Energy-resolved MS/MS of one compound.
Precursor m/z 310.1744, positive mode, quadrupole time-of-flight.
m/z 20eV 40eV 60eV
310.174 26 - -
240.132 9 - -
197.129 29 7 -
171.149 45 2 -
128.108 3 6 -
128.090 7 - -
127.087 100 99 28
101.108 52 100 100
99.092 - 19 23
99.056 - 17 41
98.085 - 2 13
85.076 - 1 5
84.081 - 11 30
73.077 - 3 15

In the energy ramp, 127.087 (C6H11N2O+) starts as the base peak and 101.108 (C5H13N2+) ends as it.
- Fragmented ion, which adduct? [M+H]+
- Exercise: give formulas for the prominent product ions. 197.129 C10H17N2O2+, 171.149 C9H19N2O+, 127.087 C6H11N2O+, 101.108 C5H13N2+, 99.092 C5H11N2+, 99.056 C4H7N2O+, 98.085 C5H10N2+, 84.081 C5H10N+
- So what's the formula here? C13H22F3N3O2
- Compound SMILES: CC(C)C(=O)N1CCCN(C(=O)NC(C)C(F)(F)F)CC1
